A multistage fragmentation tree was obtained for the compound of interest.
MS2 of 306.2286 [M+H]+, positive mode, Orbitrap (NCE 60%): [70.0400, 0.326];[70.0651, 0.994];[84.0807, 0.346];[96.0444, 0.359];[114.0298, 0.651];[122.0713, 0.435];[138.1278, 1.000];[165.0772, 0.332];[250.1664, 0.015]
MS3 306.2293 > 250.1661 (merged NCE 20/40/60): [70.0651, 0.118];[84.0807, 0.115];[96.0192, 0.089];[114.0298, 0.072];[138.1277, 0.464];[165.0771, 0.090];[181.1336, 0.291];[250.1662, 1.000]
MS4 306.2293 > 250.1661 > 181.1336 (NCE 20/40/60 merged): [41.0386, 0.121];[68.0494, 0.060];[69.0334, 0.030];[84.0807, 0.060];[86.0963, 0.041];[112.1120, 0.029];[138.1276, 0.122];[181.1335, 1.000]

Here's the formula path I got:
C16H28N5O+ -(C4H8)-> C12H20N5O+ -(C2H3N3)-> C10H17N2O+
Provide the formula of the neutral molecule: C16H27N5O. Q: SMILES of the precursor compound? CC(C)(C)n1cnc(C(=O)NC2CC(N3CCCCC3)C2)n1.
